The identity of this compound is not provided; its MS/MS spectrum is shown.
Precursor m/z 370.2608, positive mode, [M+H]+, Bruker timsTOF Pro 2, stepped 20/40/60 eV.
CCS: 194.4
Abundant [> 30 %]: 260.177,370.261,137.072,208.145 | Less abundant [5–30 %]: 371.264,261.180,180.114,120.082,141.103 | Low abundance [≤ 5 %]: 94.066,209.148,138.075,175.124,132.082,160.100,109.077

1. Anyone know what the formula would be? C21H31N5O
2. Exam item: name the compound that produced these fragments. 4-cyano-N-[4-(4-phenylpiperazin-1-yl)butan-2-yl]piperidine-1-carboxamide
3. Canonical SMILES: CC(CCN1CCN(c2ccccc2)CC1)NC(=O)N1CCC(C#N)CC1
